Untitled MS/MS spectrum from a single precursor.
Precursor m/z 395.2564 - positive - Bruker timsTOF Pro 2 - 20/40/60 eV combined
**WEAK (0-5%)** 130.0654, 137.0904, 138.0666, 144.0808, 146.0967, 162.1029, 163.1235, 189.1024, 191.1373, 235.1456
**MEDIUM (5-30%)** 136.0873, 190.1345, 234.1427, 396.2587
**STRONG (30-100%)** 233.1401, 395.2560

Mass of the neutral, [M+H]+ basis: 395.2564 - 1.0073 = 394.2491 Da
Of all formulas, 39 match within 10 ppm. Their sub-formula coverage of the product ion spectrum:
C19H31FN6O2 -0.3 ppm, 92%
C20H35N4O2P -1.6 ppm, 90%
C22H30N6O +2.6 ppm, 90%
C19H34N6OS -6.0 ppm, 90%
Tie-break: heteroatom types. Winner C22H30N6O (+2.6 ppm, RDBE 11); runner-up C19H31FN6O2 needs more element kinds.
Interpreting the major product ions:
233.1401 C12H17N4O+, loss of C10H14N2
190.1345 C11H16N3+, loss of C11H15N3O
136.0873 C7H10N3+, loss of C15H21N3O
The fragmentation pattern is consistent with Cc1cc(N2CCC(NC(=O)N3CCC(c4ccncc4)CC3)CC2)nc(C)n1, formula C22H30N6O.
